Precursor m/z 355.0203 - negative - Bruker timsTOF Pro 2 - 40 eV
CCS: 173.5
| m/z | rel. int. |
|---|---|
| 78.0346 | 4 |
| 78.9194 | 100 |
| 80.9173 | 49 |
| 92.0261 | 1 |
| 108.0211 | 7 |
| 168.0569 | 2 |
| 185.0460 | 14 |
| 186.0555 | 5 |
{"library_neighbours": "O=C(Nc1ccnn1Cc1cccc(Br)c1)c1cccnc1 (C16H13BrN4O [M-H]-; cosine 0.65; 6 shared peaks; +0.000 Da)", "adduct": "[M-H]-", "neutral_mass": "356.0273", "formula": "C16H13BrN4O", "precursor_ion": "C16H12BrN4O-", "fragments": "185.0460 C9H5N4O-, 108.0211 C4H2N3O-, 78.9194 Br-", "smiles": "n1cccc(C(=O)Nc2ccnn2Cc2ccccc2Br)c1"}
